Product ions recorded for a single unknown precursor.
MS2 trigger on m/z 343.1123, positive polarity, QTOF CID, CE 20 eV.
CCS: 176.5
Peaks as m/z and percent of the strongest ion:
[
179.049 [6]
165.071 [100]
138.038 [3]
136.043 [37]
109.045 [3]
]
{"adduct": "[M+H]+", "neutral_mass": "342.1050", "precursor_ion": "C15H20FN2O4S+", "fragments": "165.071 C10H10FO+, 136.043 C4H10NO2S+", "diagnostic_ions": "109.045 = fluorobenzyl", "formula": "C15H19FN2O4S", "rdbe": "7", "groups": "sulfone; urea; benzene ring; aryl fluoride", "smiles": "O=C(NC1CCS(=O)(=O)C1)NC1CCCOc2ccc(F)cc21", "name": "3-(1,1-dioxo-1lambda6-thiolan-3-yl)-1-(7-fluoro-2,3,4,5-tetrahydro-1-benzoxepin-5-yl)urea"}
